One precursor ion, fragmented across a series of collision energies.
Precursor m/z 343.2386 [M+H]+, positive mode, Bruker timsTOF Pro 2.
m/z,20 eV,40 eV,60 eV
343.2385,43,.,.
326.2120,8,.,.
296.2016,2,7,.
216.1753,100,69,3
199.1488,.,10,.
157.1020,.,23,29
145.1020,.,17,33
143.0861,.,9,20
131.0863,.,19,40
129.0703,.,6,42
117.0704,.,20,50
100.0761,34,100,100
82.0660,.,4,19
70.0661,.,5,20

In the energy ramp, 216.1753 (C15H22N+) starts as the base peak and 100.0761 (C5H10NO+) ends as it.
- Annotated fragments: 216.1753 C15H22N+; 157.1020 C12H13+; 145.1020 C11H13+; 143.0861 C11H11+; 131.0863 C10H11+; 129.0703 C10H9+; 117.0704 C9H9+; 100.0761 C5H10NO+
- Give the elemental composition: C21H30N2O2
- Structure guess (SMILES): NC1(C(=O)N2CCCC3(CCCCc4ccccc43)C2)CCOCC1
